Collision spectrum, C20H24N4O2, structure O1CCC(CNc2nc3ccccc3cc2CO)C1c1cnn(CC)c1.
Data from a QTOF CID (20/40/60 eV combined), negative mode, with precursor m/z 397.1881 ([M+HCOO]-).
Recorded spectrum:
abundant (above 30% of base peak) at m/z 351.1828	321.1743.
less abundant (5-30%) at m/z 143.0603	135.0929.
low abundance (below 5%) at m/z 165.1040	145.0758	291.1559	352.1812.
